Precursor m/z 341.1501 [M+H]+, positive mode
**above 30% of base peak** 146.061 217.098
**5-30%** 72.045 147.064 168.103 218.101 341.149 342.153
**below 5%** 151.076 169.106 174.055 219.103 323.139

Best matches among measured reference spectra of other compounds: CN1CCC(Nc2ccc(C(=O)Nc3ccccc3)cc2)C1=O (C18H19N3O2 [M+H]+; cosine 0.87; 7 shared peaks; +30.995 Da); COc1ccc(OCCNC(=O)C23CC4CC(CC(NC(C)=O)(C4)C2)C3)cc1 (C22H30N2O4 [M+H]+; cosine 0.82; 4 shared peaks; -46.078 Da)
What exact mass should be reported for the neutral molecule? 340.1423
Which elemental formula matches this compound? C19H20N2O4
Peak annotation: 217.098 C12H13N2O2+, 168.103 C9H14NO2+, 146.061 C9H8NO+, 72.045 C3H6NO+
Structure, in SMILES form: COc1ccc(OCCNC(=O)C2CC(=O)Nc3ccccc32)cc1
Instrument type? Bruker timsTOF Pro 2
Collision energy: 20 eV
Collision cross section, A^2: 179.0
